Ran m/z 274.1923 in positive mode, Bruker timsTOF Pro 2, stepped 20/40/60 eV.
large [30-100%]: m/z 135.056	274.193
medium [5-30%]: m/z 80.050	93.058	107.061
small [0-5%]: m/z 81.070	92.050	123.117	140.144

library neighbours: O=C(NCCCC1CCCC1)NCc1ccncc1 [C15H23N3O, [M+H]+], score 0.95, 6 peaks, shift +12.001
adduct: [M+H]+
formula: C16H23N3O
fragments: 135.056 C7H7N2O+, 107.061 C6H7N2+, 93.058 C6H7N+
name: 3-[(1R,2S)-2-cyclohexylcyclopropyl]-1-[(pyridin-4-yl)methyl]urea
smiles: O=C(NCc1ccncc1)NC1CC1C1CCCCC1
